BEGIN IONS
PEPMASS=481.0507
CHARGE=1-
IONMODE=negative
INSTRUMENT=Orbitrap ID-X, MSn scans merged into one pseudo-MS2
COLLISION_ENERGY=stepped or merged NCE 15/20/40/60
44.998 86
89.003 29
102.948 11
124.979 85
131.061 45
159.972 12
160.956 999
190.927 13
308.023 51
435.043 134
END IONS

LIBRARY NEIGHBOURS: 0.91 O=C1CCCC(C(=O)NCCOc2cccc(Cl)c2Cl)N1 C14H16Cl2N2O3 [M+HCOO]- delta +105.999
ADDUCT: [M+HCOO]-
FORMULA: C19H18Cl2N4O2S
SMILES: CSc1nnc(CNC(=O)COc2ccc(Cl)cc2Cl)n1-c1cccc(C)c1
